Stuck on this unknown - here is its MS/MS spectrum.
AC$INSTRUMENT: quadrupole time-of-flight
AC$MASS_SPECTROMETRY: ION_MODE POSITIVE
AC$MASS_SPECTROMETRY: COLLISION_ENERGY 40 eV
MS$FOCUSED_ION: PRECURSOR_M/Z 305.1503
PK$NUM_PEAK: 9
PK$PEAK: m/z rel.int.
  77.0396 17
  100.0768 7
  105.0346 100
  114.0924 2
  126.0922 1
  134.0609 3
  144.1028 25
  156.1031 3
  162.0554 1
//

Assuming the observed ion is [M+H]+, M is 305.1503 - 1.0073 = 304.1430 Da.
Candidate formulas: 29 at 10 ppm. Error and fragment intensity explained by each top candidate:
C16H20N2O4 +2.4 ppm, 100%
C10H21N6O3P +5.7 ppm, 100%
C14H17FN6O -5.8 ppm, 100%
C9H17FN8O3 +7.4 ppm, 100%
Tie-break: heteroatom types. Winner C16H20N2O4 (+2.4 ppm, RDBE 8); runner-up C10H21N6O3P needs more element kinds.
Here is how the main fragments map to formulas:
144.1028 C7H14NO2+, loss of C9H7NO2
105.0346 C7H5O+, loss of C9H16N2O3; benzoyl
100.0768 C5H10NO+, loss of C11H11NO3; methylene-morpholinium
77.0396 C6H5+, loss of C10H16N2O4; phenyl
Explained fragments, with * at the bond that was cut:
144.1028 *N1CCOC2COCCC21
105.0346 *C(=O)c1ccccc1
77.0396 *c1ccccc1
Answer: C16H20N2O4, O=C(NCC(=O)N1CCOC2COCCC21)c1ccccc1
